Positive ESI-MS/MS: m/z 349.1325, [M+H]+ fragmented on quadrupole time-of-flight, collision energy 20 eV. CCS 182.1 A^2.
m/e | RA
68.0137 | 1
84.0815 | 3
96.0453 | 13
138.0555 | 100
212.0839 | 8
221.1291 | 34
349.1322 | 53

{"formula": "C18H21ClN2O3", "precursor_ion": "C18H22ClN2O3+", "fragments": "221.1291 C12H17N2O2+, 138.0555 C7H8NO2+, 96.0453 C5H6NO+", "smiles": "CCc1noc(C)c1C(=O)N1CCC(Oc2ccccc2Cl)CC1", "name": "4-(2-chlorophenoxy)-1-(3-ethyl-5-methyl-1,2-oxazole-4-carbonyl)piperidine"}
